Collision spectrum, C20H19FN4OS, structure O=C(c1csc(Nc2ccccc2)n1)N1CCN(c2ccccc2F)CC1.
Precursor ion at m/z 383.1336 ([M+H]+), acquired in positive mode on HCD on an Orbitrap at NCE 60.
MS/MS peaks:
strong (>30%): 104.0494 175.0326 221.0382
medium (5-30%): 134.0059 135.0138 148.0215 152.0165 202.0435 203.0276 246.0697
weak (<5%): 71.9901 95.0491
